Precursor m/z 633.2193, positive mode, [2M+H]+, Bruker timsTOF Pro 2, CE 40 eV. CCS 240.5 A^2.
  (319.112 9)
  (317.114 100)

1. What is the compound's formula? C14H18F2N2O2S
2. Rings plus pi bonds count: 6
